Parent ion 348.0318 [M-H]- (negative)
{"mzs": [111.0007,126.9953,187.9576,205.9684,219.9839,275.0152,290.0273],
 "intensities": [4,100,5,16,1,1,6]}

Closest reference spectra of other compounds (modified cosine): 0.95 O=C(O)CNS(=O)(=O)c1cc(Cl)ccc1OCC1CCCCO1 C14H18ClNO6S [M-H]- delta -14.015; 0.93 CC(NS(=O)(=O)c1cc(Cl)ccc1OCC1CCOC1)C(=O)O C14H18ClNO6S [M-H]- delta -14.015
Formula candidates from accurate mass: C13H16ClNO6S (+1.1 ppm), C14H17ClFNO2S2 (+5.0 ppm), C15H4FN7O3 (+8.9 ppm); 119 CHNOPSFCl formulas within 10 ppm
State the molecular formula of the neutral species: C13H16ClNO6S
Determine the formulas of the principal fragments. 290.0273 C11H13ClNO4S-; 205.9684 C6H5ClNO3S-; 126.9953 C6H4ClO-
Structure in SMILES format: O=C(O)CNS(=O)(=O)c1cc(Cl)ccc1OCC1CCOC1
Instrument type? Bruker timsTOF Pro 2
Collision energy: 40 eV
Collision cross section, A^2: 175.5
